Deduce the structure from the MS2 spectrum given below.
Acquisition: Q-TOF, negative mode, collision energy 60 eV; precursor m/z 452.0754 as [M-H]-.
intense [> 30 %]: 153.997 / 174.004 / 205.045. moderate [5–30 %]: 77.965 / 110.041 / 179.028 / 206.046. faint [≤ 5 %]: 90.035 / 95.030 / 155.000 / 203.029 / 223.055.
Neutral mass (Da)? 453.0828. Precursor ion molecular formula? C19H19FN3O5S2-. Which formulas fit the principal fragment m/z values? 205.045 C10H9N2OS-; 174.004 C6H5FNO2S-; 153.997 C6H4NO2S-. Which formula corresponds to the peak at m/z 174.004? C6H5FNO2S-. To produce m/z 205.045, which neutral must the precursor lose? C9H10FNO4S. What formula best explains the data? C19H20FN3O5S2. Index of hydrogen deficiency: 11. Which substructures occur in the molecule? ester; sulfonamide; benzene ring; thiophene; pyrimidine; aryl fluoride. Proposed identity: 1-{5,6-dimethyl-4-oxo-3H,4H-thieno[2,3-d]pyrimidin-2-yl}ethyl 3-(2-fluorobenzenesulfonamido)propanoate. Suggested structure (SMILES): Cc1sc2nc(C(C)OC(=O)CCNS(=O)(=O)c3ccccc3F)[nH]c(=O)c2c1C.
